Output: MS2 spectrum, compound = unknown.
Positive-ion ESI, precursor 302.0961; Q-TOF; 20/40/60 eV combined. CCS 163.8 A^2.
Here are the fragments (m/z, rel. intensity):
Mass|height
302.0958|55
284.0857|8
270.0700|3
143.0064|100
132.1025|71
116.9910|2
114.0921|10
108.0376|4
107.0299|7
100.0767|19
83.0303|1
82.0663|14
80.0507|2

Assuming [M+H]+, what neutral mass results? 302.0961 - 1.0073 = 301.0888 Da.
Exam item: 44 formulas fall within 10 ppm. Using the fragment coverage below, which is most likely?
C14H17ClFNO3 +2.4 ppm, 100%
C12H16FN3O3S -2.7 ppm, 100%
C13H17FNO4P +3.0 ppm, 100%
C12H13F2N3O4 +4.7 ppm, 99%
Explained-intensity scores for C14H17ClFNO3 and C12H16FN3O3S are indistinguishable; the molecular formula is C14H17ClFNO3 (+2.4 ppm, RDBE 6).
Diagnostic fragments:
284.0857 C14H16ClFNO2+, loss of water (H2O)
143.0064 C7H5ClF+, loss of C7H13NO3
132.1025 C6H14NO2+, loss of C8H4ClFO
114.0921 C6H12NO+, loss of C8H6ClFO2
107.0299 C7H4F+, loss of C7H14ClNO3
100.0767 C5H10NO+, loss of C9H8ClFO2
82.0663 C5H8N+, loss of C9H10ClFO3
Bond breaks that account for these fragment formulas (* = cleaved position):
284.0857 *CC1CC(OC)CN1C(=O)Cc1ccc(F)cc1Cl
143.0064 *Cc1ccc(F)cc1Cl
132.1025 *N1CC(OC)CC1CO
114.0921 *CC1CC(OC)CN1*
In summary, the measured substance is c1c(F)ccc(CC(=O)N2CC(OC)CC2CO)c1Cl, of composition C14H17ClFNO3.
